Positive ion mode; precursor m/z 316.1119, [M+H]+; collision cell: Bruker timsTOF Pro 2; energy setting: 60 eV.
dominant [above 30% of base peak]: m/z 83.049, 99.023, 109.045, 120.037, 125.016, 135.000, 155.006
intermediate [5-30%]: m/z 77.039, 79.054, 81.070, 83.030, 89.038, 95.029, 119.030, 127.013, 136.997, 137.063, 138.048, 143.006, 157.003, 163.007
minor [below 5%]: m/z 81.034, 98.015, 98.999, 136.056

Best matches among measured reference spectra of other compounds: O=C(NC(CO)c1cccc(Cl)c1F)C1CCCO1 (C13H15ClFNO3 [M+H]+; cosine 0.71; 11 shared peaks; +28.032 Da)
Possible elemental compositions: C24H13N (-0.6 ppm), C15H19ClFNO3 (+2.8 ppm), C9H20ClFN5O2P (+6.0 ppm); 47 CHNOPSFCl formulas within 10 ppm
Which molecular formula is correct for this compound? C15H19ClFNO3
Can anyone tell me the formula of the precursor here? C15H20ClFNO3+
Proposed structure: O=C(CCC1CCOC1)NC(CO)c1ccc(Cl)c(F)c1
